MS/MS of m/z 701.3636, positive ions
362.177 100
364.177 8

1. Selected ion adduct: [2M+Na]+
2. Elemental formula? C18H29NO3S
3. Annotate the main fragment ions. 362.177 C18H29NNaO3S+
4. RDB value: 5
5. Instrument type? Bruker timsTOF Pro 2
6. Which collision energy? 20 eV
7. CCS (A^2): 266.9
